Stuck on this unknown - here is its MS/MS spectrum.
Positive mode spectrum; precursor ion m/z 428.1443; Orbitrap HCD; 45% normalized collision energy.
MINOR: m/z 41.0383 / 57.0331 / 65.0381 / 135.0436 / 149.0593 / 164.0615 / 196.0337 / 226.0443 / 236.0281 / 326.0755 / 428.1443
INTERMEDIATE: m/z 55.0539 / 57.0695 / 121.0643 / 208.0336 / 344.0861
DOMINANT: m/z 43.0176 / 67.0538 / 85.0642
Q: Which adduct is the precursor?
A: [M+H]+
Q: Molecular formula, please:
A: C22H22FN3O3S
Q: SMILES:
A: COc1cccc(C(=O)CSc2nnc(-c3ccc(F)cc3)n2CC2CCCO2)c1
